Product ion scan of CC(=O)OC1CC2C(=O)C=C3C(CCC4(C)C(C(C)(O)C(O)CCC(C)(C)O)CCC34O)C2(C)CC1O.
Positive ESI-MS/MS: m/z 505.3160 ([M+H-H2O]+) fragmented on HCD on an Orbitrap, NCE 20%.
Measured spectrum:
+++ (above 30% of base peak): m/z 343.1900 [C21H27O4+]
++ (5-30%): m/z 99.0799 [C6H11O+] 127.1111 [C8H15O+] 283.1692 [C19H23O2+] 395.2213 [C25H31O4+] 413.2323 [C25H33O5+] 451.2842 [C29H39O4+] 469.2938 [C29H41O5+]
